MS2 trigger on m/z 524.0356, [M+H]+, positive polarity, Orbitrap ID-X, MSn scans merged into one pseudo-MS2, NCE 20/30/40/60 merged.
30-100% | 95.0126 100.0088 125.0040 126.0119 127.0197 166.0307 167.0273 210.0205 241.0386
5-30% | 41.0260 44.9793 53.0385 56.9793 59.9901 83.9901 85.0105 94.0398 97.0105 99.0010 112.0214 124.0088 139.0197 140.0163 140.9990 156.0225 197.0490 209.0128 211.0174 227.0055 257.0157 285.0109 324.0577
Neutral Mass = 523.0290
Precursor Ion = C19H18N5O7S3+
Fragments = 166.0307 C6H6N4S+; 126.0119 C4H4N3S+; 125.0040 C4H3N3S+
Formula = C19H17N5O7S3
Rdbe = 14
Class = Lactams / Beta lactams
Groups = carboxylic acid; amide; lactam; thioether; furan; thiazole
Smiles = C1SC2C(NC(=O)C(=NOC)c3csc(N)n3)C(=O)N2C(C(=O)O)=C1CSC(=O)c1ccco1
Name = Ceftiofur
